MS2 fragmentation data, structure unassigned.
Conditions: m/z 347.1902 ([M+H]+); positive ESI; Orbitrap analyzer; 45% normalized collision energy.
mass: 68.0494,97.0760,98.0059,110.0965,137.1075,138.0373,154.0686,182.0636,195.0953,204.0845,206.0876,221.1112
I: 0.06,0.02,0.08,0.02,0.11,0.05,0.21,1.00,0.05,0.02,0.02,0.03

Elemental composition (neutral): C18H26N4OS. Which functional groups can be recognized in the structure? amide; thiazole; pyrimidine. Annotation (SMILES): Cc1nc(C(C)(C)C)sc1C(=O)N(C)Cc1cnc(C(C)C)nc1.
